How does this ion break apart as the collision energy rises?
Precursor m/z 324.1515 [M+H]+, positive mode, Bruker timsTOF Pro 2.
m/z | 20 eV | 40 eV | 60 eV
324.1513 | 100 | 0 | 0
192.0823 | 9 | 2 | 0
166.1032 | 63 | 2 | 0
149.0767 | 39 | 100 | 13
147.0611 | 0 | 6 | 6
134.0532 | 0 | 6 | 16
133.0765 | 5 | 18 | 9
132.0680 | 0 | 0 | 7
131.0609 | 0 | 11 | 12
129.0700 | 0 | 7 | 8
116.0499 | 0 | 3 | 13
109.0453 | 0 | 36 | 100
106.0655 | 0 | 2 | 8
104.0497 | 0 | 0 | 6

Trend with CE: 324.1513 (C19H19FN3O+) dominant early, 109.0453 (C7H6F+) dominant late.
{"fragments": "166.1032 C10H13FN+; 149.0767 C10H10F+; 134.0532 C9H7F+; 133.0765 C8H9N2+; 131.0609 C8H7N2+; 116.0499 C8H6N+; 109.0453 C7H6F+", "formula": "C19H18FN3O", "smiles": "O=C(Nc1ccc2[nH]ccc2c1)N1CCCC1c1ccc(F)cc1"}
